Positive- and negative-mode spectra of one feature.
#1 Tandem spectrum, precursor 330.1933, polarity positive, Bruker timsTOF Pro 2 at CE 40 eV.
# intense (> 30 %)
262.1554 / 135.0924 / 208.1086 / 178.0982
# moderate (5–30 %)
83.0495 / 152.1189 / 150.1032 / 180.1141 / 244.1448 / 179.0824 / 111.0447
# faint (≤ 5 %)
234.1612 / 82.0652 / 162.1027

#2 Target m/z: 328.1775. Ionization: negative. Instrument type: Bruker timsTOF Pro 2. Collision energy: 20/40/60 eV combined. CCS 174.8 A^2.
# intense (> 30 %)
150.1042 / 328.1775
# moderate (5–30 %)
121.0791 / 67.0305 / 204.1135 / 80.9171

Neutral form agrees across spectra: 329.1860 from 330.1933 as [M+H]+; 329.1848 from 328.1775 as [M-H]-.
FORMULA	C17H23N5O2
FRAGMENTS	from the [M+H]+ precursor, 262.1554 C14H20N3O2+, 208.1086 C10H14N3O2+, 178.0982 C9H12N3O+, 135.0924 C8H11N2+, 83.0495 C5H7O+
SMILES	O=C(C1OCCC1Cn1ccnc1)N1CCC(c2ncc[nH]2)CC1
